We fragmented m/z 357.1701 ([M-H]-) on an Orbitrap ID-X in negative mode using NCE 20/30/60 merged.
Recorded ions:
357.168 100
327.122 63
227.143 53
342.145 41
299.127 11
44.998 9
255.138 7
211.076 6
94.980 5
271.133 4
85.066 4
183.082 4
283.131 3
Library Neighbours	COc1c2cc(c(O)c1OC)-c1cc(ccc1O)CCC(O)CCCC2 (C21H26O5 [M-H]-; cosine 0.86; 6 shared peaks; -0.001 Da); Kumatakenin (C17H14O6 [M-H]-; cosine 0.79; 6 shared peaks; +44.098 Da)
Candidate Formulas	C14H29ClF2N4S (+1.2 ppm), C21H26O5 (-1.8 ppm), C11H28Cl2N8O (+3.0 ppm), C12H25F3N6OS (+3.1 ppm), C9H24ClFN10O2 (+4.9 ppm); 30 CHNOPSFCl formulas within 5 ppm
Formula	C21H26O5
Precursor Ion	C21H25O5-
Fragments	342.145 C20H22O5-, 327.122 C19H19O5-, 299.127 C18H19O4-
Neutral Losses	CH3 (a methyl radical) to 342.145
Np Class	Shikimates and Phenylpropanoids / Diarylheptanoids / Biaryl type diarylheptanoids
Name	Myricanol
Smiles	COc1c2cc(c(O)c1OC)CCCCC(O)CCc1ccc(O)c-2c1
Main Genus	Morella
